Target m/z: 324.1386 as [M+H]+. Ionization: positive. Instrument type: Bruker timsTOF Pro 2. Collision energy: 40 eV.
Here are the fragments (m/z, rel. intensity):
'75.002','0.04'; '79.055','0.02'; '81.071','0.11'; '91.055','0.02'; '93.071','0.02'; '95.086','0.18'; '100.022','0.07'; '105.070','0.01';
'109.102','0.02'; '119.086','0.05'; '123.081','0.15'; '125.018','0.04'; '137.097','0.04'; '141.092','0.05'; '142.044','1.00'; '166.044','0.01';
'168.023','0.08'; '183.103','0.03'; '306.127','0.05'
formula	C15H21N3O3S
rdbe	7
smiles	O=C(O)CC1(CC(=O)Nc2nnc(C3CC3)s2)CCCCC1
